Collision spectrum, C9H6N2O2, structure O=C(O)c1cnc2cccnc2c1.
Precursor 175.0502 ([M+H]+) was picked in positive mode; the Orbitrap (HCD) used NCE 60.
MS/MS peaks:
MAJOR (> 30 %) at m/z 129.0445 [C8H5N2+] 131.0601 [C8H7N2+] 104.0492 147.0551 [C8H7N2O+].
MODERATE (5–30 %) at m/z 96.0441 95.0489 102.0335 120.0442 77.0382 92.0492 78.0335 175.0503 [C9H7N2O2+] 130.0523 [C8H6N2+] 51.0227 121.0394.
MINOR (≤ 5 %) at m/z 105.0444.
